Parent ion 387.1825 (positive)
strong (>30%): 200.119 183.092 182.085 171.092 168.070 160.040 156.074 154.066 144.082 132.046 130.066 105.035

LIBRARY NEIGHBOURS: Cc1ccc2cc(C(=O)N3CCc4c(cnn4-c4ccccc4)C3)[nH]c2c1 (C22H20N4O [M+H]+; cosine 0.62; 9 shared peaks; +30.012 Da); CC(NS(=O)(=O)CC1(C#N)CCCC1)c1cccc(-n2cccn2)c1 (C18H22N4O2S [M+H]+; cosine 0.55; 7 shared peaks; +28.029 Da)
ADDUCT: [M+H]+
NEUTRAL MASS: 386.1743
CANDIDATE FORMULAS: C20H23FN4O3 (-0.5 ppm), C23H22N4O2 (+2.5 ppm), C18H28FN2O4P (-4.8 ppm), C11H19F5N10 (+9.8 ppm); 94 CHNOPSFCl formulas within 10 ppm
FORMULA: C23H22N4O2
RDBE: 15
SMILES: c12cc(OCC)ccc1cc(C(=O)N1CCc3c(cnn3-c3ccccc3)C1)[nH]2
INSTRUMENT: Bruker timsTOF Pro 2
COLLISION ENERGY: 60 eV
CCS: 207.4
